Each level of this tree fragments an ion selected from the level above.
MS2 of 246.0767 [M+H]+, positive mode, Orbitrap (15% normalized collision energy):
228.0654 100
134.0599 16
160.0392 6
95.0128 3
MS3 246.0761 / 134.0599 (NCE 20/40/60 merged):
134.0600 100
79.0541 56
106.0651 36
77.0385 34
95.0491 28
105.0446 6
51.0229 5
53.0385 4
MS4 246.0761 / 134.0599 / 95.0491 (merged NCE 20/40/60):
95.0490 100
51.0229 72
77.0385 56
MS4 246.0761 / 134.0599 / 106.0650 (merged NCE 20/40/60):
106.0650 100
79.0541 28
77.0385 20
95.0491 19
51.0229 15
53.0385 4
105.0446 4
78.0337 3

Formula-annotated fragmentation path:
C13H12NO4+, minus C5H4O3 gives C8H8NO+, minus C2HN gives C6H7O+
C13H12NO4+, minus C5H4O3 gives C8H8NO+, minus CO gives C7H8N+
{"formula": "C13H11NO4", "smiles": "Cc1cccc(C(=O)O)c1NC(=O)c1ccco1"}
